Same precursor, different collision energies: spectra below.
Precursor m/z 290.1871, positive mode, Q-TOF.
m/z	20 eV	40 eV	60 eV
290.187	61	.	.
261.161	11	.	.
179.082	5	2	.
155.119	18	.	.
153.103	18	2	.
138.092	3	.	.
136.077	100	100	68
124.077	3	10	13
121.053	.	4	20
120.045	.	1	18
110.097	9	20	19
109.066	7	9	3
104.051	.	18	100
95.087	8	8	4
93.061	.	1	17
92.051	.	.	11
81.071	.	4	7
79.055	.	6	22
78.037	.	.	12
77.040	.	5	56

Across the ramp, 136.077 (C8H10NO+) is the base peak at the low end and 104.051 (C7H6N+) at the high end.
adduct: [M+H]+
fragments: 261.161 C15H21N2O2+; 155.119 C8H15N2O+; 153.103 C8H13N2O+; 136.077 C8H10NO+; 124.077 C7H10NO+; 121.053 C7H7NO+; 120.045 C7H6NO+; 110.097 C7H12N+
formula: C16H23N3O2
smiles: COc1cc(CCNC(=O)C2NCC23CCCC3)ccn1
name: N-[2-(2-methoxypyridin-4-yl)ethyl]-2-azaspiro[3.4]octane-1-carboxamide
